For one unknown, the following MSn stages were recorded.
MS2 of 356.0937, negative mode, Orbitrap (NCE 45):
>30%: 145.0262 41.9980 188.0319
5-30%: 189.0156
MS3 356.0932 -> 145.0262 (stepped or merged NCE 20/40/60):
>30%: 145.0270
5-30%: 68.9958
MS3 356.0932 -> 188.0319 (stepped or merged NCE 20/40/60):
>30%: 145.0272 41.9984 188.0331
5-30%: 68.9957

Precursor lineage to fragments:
C17H17F3NO2S- -(C10H13NO2S)-> C7H4F3-
{"adduct": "[M-H]-", "formula": "C17H18F3NO2S", "smiles": "O=C(NCCC(CCO)c1ccsc1)c1cccc(C(F)(F)F)c1"}
